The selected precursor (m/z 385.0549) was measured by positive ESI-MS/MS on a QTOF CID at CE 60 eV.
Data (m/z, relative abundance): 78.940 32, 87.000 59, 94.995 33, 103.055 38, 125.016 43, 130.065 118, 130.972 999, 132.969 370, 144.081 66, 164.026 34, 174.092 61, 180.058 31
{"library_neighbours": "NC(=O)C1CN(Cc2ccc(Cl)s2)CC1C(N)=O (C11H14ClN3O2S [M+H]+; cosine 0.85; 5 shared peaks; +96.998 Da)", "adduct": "[M+H]+", "neutral_mass": "384.0466", "candidate_formulas": "C17H18Cl2N2O2S (+2.7 ppm), C11H18FN4O4PS2 (-3.9 ppm), C14H18ClFO7S (+7.9 ppm); 214 CHNOPSFCl formulas within 10 ppm", "formula": "C17H18Cl2N2O2S", "smiles": "O=C(CN1CCOC(c2ccccc2Cl)C1)NCc1ccc(Cl)s1"}
